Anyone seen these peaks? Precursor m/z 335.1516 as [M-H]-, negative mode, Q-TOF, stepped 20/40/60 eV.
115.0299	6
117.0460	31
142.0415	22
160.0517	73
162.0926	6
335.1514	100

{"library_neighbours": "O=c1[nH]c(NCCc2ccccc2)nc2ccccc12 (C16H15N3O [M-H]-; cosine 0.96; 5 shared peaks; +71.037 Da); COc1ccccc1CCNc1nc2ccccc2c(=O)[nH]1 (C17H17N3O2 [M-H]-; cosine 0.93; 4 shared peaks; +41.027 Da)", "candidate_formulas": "C19H20N4O2 (+0.7 ppm), C11H21F5N4O2 (+1.2 ppm), C11H25ClN8S (-6.7 ppm); 44 CHNOPSFCl formulas within 10 ppm", "formula": "C19H20N4O2", "fragments": "162.0926 C10H12NO-; 160.0517 C8H6N3O-; 142.0415 C8H4N3-; 117.0460 C7H5N2-; 115.0299 C7H3N2-", "smiles": "CN(C)C(=O)c1cccc(CCNC(=O)c2cccc3cn[nH]c23)c1"}
